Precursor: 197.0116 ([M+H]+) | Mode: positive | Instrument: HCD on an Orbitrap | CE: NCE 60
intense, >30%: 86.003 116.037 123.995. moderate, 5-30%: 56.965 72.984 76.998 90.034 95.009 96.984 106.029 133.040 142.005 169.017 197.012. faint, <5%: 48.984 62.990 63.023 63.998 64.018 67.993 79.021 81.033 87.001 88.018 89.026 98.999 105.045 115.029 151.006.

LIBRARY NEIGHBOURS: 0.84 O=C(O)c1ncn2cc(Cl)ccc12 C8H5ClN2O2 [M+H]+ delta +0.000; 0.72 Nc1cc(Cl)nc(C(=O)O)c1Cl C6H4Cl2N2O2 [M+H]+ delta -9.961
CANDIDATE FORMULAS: C5H8O6S (+0.8 ppm), C8H5ClN2O2 (+1.9 ppm), C7H5N2O3P (+2.8 ppm), C5H6ClFN2O3 (-4.0 ppm)
FORMULA: C8H5ClN2O2
FRAGMENTS: 169.017 C7H6ClN2O+, 151.006 C7H4ClN2+, 133.040 C7H5N2O+, 116.037 C7H4N2+, 115.029 C7H3N2+
NEUTRAL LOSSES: CO (carbon monoxide) to 169.017, CH2O2 (formic acid (or H2O + CO)) to 151.006
GROUPS: carboxylic acid, pyridine, pyrazole, aryl chloride
SMILES: O=C(O)c1cc2c(Cl)cccn2n1
NAME: 4-Chloropyrazolo[1,5-a]pyridine-2-carboxylic acid
